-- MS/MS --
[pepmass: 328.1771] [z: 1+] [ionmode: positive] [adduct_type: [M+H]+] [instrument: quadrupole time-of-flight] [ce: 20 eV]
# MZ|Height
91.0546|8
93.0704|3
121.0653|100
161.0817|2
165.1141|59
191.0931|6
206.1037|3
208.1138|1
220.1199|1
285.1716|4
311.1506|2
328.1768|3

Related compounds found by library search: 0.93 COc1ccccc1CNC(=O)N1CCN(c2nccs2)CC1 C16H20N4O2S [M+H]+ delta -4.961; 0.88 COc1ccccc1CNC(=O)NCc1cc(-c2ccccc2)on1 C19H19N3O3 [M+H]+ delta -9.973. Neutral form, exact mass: 327.1695. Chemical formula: C17H21N5O2. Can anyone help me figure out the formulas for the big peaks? 206.1037 C9H12N5O+, 191.0931 C9H11N4O+, 165.1141 C8H13N4+, 121.0653 C8H9O+, 91.0546 C7H7+. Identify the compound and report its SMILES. COc1ccccc1CNC(=O)N1CCN(c2ncccn2)CC1. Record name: N-[(2-methoxyphenyl)methyl]-4-(pyrimidin-2-yl)piperazine-1-carboxamide.
